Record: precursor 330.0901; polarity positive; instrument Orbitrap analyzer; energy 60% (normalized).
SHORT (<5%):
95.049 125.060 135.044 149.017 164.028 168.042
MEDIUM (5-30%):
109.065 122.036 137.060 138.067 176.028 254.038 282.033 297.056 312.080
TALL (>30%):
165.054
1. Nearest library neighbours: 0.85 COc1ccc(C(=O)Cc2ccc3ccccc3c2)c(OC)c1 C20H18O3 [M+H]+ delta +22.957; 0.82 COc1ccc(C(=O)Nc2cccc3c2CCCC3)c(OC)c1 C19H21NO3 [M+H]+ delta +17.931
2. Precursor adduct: [M+H]+
3. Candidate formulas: C11H22Cl2N3O2P (+0.5 ppm), C16H15N3O3S (-1.8 ppm), C9H18ClFN5O3P (+2.6 ppm), C11H18F2NO6P (-3.5 ppm), C10H20ClN3O5S (+4.9 ppm); 38 CHNOPSFCl formulas within 5 ppm
4. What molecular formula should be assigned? C16H15N3O3S
5. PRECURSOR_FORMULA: C16H16N3O3S+
6. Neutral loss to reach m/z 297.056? CH5O
7. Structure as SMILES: COc1ccc(C(=O)Nc2c(C)ccc3nsnc23)c(OC)c1
